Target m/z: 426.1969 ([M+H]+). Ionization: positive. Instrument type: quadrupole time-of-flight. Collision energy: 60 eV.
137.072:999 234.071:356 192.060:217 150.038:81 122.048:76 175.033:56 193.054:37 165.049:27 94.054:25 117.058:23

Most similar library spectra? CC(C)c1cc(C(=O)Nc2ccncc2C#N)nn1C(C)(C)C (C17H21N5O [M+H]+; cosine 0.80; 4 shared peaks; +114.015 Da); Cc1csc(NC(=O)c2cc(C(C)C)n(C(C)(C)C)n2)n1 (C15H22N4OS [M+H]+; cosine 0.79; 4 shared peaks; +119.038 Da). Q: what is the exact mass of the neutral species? 425.1885. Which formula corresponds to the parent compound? C22H27N5O2S. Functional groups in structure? amide; benzene ring; pyrazole; thiazole. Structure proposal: CC(=O)Nc1ccc(-c2csc(NC(=O)c3cc(C(C)C)n(C(C)(C)C)n3)n2)cc1.
